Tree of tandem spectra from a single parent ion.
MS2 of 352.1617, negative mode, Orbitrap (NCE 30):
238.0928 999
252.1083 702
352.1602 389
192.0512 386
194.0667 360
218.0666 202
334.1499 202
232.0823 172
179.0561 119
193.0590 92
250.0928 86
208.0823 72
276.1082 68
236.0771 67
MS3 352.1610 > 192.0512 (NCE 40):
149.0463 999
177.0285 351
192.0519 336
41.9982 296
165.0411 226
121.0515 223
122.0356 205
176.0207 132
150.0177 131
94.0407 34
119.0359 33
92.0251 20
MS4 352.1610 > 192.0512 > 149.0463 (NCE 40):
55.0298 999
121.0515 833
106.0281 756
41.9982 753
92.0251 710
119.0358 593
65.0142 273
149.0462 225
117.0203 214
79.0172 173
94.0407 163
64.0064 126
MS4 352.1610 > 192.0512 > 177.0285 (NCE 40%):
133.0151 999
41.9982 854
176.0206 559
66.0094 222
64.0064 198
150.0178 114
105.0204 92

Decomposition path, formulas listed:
C15H22N5O5- -(C8H16O3)-> C7H6N5O2- -(CHNO)-> C6H5N4O-
C15H22N5O5- -(C8H16O3)-> C7H6N5O2- -(CH3)-> C6H3N5O2-
adduct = [M-H]-
formula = C15H23N5O5
smiles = n1c(NCC(C)O)n(CC(O)COCC=C)c2c(=O)[nH]c(=O)n(C)c12
